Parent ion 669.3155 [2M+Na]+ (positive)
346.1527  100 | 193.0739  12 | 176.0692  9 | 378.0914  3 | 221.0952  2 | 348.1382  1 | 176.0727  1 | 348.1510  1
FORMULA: C19H21N3O2
FRAGMENTS: 346.1527 C19H21N3NaO2+, 193.0739 C11H10N2Na+, 176.0692 C8H11NNaO2+
SMILES: CC(=O)N1CCCC(C(=O)Nc2ncccc2-c2ccccc2)C1
INSTRUMENT: Bruker timsTOF Pro 2
COLLISION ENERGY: 60 eV
CCS: 252.8
